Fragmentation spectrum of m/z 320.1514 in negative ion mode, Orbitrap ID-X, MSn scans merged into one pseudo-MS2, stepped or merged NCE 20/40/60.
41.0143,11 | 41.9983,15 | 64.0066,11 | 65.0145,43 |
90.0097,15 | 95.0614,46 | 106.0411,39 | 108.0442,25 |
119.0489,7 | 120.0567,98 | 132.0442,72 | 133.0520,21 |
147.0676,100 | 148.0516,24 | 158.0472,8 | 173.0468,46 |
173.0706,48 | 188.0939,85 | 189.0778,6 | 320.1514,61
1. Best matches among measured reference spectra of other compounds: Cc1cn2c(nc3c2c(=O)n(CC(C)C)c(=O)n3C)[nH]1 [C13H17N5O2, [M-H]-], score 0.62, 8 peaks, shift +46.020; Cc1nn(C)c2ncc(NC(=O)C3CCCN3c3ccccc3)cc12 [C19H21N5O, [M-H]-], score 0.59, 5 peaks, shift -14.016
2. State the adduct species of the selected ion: [M-H]-
3. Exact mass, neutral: 321.1590
4. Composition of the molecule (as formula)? C18H19N5O
5. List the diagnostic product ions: 41.9983 = cyanate
6. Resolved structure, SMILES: Cc1ccc(C)c(C(=O)Nc2cnc(-n3nc(C)cc3C)nc2)c1
